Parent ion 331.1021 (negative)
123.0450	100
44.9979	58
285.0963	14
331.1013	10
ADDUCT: [M+HCOO]-
CANDIDATE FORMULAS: C11H24Cl2N2S (+0.6 ppm), C7H19FN6OS2 (-2.4 ppm), C9H20ClFN4OS (+3.0 ppm), C14H17ClF2N2 (-3.3 ppm), C13H18O7 (-4.7 ppm); 19 CHNOPSFCl formulas within 5 ppm
FORMULA: C13H18O7
NEUTRAL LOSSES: CH2O2 (formic acid from the adduct) to 285.0963
RDBE: 5
SMILES: OCc1ccccc1OC1OC(CO)C(O)C(O)C1O
NAME: salicin
REPORTED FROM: Salix alba, Salix myrsinifolia, Salix caprea, Salix viminalis, among others
INSTRUMENT: Orbitrap ID-X
COLLISION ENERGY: 15% (normalized)
